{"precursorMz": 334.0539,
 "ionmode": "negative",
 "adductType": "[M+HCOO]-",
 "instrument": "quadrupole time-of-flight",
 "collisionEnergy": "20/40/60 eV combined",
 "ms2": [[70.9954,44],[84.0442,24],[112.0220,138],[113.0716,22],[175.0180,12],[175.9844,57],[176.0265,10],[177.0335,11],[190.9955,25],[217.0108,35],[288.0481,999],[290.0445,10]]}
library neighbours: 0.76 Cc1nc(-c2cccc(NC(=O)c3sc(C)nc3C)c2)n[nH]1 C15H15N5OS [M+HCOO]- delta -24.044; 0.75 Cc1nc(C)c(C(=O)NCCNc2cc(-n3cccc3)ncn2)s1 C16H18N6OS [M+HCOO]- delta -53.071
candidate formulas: C10H15N3O3S2 (+0.7 ppm), C15H9F2NO3 (+2.2 ppm), C7H16FN3O4S2 (-3.2 ppm), C11H8FN7S (+3.8 ppm), C6H14F2N5O2PS (-5.9 ppm); 48 CHNOPSFCl formulas within 10 ppm
formula: C10H15N3O3S2
fragments: 288.0481 C10H14N3O3S2-; 175.9844 C5H6NO2S2-; 112.0220 C5H6NS-
smiles: CC(=O)NC1CN(S(=O)(=O)c2sc(C)nc2C)C1
name: N-{1-[(2,4-dimethyl-1,3-thiazol-5-yl)sulfonyl]azetidin-3-yl}acetamide
